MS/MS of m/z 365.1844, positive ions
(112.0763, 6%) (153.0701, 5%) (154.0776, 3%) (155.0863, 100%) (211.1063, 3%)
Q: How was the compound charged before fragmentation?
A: [M+H]+
Q: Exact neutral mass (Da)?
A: 364.1762
Q: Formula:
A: C20H23F3N2O
Q: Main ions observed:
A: 211.1063 C8H14F3N2O+, 154.0776 C12H10+, 153.0701 C12H9+, 112.0763 C6H10NO+
Q: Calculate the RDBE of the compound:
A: 9
Q: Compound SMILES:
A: CC(c1cccc2ccccc12)N1CCC(C(=O)NCC(F)(F)F)CC1
Q: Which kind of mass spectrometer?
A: Bruker timsTOF Pro 2
Q: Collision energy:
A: 40 eV
Q: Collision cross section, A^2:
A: 182.8
